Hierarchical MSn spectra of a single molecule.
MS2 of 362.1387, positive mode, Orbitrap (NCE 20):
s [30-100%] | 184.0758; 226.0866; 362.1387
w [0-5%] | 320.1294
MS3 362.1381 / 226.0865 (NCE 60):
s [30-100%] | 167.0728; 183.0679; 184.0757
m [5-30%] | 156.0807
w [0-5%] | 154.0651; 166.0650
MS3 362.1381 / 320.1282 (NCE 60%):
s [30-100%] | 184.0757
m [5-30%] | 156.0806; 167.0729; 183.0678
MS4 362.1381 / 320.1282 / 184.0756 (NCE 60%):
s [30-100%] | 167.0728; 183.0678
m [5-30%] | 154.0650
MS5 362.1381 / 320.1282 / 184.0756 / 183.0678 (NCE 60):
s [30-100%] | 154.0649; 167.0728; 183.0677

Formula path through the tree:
C22H20NO4+, minus C8H8O2 gives C14H12NO2+
C22H20NO4+, minus C2H2O gives C20H18NO3+, minus C8H8O2 gives C12H10NO+, minus H gives C12H9NO+
1. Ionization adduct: [M+H]+
2. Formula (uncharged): C22H19NO4
3. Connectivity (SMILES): c1cc(OC(C)=O)ccc1C(c1ccc(OC(C)=O)cc1)c1ccccn1
4. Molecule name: bisacodyl
